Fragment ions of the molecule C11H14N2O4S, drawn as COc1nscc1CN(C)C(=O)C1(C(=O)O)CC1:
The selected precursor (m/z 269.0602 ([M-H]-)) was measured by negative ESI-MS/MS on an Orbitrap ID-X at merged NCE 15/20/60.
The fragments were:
41.9981 4
50.0031 12
81.9752 6
84.0450 4
90.0217 5
91.0296 11
93.9751 4
96.9986 4
98.0065 4
98.0605 100
101.0062 20
110.9781 4
125.0174 21
128.0172 3
136.0222 32
159.0559 27
168.0484 48
193.0435 52
225.0698 96
269.0597 45
